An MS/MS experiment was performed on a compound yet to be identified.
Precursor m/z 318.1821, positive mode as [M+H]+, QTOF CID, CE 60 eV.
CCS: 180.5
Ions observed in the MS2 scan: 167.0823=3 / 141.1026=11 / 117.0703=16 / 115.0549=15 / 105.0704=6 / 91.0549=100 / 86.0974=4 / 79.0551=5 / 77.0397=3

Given [M+H]+, one obtains M = 318.1821 - 1.0073 = 317.1748 Da.
Only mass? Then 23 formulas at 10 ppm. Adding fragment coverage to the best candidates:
C17H23N3O3 +2.8 ppm, 98%
C15H20FN7 -5.0 ppm, 90%
C11H24N7O2P +6.0 ppm, 91%
C10H20FN9O2 +7.6 ppm, 91%
Since C17H23N3O3 explains more fragment intensity than any rival, it was chosen (+2.8 ppm, RDBE 8).
Here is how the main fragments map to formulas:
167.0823 C8H11N2O2+, loss of C9H13NO
141.1026 C7H13N2O+, loss of C10H11NO2
117.0703 C9H9+, loss of C8H15N3O3
115.0549 C9H7+, loss of C8H17N3O3
105.0704 C8H9+, loss of C9H15N3O3
91.0549 C7H7+, loss of C10H17N3O3; benzyl/tropylium
79.0551 C6H7+, loss of C11H17N3O3
Candidate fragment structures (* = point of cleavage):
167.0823 *C(=O)Nc1cc(C(C)(C)C)on1
141.1026 *Nc1cc(C(C)(C)C)on1
117.0703 *CC(*)Cc1ccccc1
115.0549 *CC(*)Cc1ccccc1
Which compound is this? 3-(5-tert-butyl-1,2-oxazol-3-yl)-1-(1-hydroxy-3-phenylpropan-2-yl)urea, C17H23N3O3, SMILES c1ccc(CC(CO)NC(=O)Nc2cc(C(C)(C)C)on2)cc1.
